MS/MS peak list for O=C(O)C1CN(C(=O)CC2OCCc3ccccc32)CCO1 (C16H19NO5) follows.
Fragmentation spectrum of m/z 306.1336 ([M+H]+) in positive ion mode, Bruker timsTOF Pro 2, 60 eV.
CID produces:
77.0389 (26, C6H5+), 79.0545 (22, C6H7+), 86.0604 (2, C4H8NO+), 91.0546 (17, C7H7+), 103.0544 (29, C8H7+), 105.0702 (100, C8H9+), 115.0549 (33, C9H7+), 133.0653 (77, C9H9O+)
